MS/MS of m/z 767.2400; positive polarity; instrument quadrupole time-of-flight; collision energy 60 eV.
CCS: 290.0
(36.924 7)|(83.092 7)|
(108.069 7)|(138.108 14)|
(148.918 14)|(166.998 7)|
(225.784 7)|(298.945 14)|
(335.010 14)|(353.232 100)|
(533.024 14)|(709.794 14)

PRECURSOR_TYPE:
[2M+Na]+
Proposed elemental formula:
C18H20N4O3S
Structure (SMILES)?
CC(=O)N(c1ccc(C)cc1)c1nc(Cn2c(C(C)C)noc2=O)cs1
